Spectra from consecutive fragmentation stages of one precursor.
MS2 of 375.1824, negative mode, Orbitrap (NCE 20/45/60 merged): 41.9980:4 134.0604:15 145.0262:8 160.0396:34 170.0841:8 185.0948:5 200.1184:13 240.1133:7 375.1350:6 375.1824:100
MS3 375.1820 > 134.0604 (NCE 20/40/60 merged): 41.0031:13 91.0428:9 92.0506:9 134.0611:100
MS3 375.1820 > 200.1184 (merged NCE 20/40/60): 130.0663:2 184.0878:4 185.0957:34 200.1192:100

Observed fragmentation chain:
C22H23N4O2- -(C14H15N3O)-> C8H8NO-
C22H23N4O2- -(C10H9NO2)-> C12H14N3-
1. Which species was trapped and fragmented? [M-H]-
2. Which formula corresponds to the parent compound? C22H24N4O2
3. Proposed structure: c1ccc(NC(=O)Cn2cc(-c3ccc(C)cc3)c(N(C)C)n2)cc1C(C)=O
